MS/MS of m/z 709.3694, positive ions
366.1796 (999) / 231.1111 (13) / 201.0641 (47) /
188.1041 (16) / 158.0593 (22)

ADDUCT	[2M+Na]+
FORMULA	C19H25N3O3
SMILES	COCCN(Cc1ccccc1)C(=O)NCc1c(C)cc(C)[nH]c1=O
INSTRUMENT	Bruker timsTOF Pro 2
COLLISION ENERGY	40 eV
CCS	262.4
